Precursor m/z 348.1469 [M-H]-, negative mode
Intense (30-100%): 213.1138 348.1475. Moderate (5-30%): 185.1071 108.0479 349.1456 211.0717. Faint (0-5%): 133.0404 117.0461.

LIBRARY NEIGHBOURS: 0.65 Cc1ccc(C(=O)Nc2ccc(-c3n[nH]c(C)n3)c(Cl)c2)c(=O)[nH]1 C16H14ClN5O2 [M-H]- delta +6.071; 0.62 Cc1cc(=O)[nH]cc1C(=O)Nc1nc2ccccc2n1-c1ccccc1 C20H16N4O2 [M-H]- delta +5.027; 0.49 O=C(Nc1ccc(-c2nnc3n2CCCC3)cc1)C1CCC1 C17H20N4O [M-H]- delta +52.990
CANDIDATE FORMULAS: C19H19N5O2 (+0.9 ppm), C16H23ClF3N3 (+2.6 ppm), C15H27NO6S (-5.0 ppm), C13H27ClF3N3S (-7.0 ppm), C11H26ClF2N5OS (+7.8 ppm); 54 CHNOPSFCl formulas within 10 ppm
FORMULA: C19H19N5O2
PRECURSOR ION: C19H18N5O2-
FRAGMENTS: 213.1138 C12H13N4-; 185.1071 C12H13N2-; 133.0404 C7H5N2O-
SMILES: Cc1ccc(C(=O)Nc2ccc(-c3nnc4n3CCCC4)cc2)c(=O)[nH]1
INSTRUMENT: Bruker timsTOF Pro 2
COLLISION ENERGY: 40 eV
CCS: 196.1
